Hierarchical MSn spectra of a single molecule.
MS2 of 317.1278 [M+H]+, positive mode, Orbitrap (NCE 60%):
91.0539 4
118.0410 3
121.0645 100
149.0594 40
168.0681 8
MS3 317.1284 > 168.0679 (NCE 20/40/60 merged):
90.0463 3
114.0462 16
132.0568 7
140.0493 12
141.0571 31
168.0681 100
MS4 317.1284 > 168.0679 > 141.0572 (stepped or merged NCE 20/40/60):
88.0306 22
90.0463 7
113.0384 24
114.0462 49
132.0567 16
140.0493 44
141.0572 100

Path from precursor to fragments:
C20H17N2O2+ -(C9H9O2)-> C11H8N2+ -(CHN)-> C10H7N+
Which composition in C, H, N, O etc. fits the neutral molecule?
C20H16N2O2
Compound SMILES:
CC(=O)Oc1ccc(Cn2cnc3cc4ccccc4cc32)cc1
